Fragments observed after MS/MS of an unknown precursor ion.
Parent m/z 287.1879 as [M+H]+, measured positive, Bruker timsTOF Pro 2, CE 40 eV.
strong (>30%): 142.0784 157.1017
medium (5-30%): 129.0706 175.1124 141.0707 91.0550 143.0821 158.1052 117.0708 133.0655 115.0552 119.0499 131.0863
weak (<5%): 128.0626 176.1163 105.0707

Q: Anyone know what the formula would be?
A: C16H22N4O
Q: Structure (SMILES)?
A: CC(NC(=O)c1ccccc1CC(C)(C)C)c1nc[nH]n1
